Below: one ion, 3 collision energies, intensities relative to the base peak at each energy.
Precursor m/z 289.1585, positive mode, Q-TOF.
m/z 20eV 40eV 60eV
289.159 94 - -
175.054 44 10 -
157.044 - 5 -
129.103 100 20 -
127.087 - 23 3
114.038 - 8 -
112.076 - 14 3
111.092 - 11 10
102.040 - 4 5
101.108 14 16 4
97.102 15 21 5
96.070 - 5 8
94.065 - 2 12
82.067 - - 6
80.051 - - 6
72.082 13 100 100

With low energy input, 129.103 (C6H13N2O+) is the prominent product ion; with high energy input, 72.082 (C4H10N+) is.
- How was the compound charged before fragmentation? [M+H]+
- Write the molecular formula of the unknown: C13H24N2O3S
- Predicted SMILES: CC1(C)CNC(=O)C1NS(=O)(=O)CC1CCCCC1
